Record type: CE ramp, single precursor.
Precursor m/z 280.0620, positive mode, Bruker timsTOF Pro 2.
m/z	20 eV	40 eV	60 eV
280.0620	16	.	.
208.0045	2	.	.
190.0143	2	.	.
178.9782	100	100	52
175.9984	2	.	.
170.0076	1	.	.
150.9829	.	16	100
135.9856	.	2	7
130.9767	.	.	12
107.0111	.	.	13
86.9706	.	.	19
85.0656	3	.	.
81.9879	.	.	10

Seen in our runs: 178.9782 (C6H2F3OS+) tops the low-energy scan, 150.9829 (C5H2F3S+) tops the high-energy scan.
So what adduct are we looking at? [M+H]+. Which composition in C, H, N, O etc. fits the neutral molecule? C11H12F3NO2S. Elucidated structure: O=C(c1cscc1C(F)(F)F)N1CC(CCO)C1.
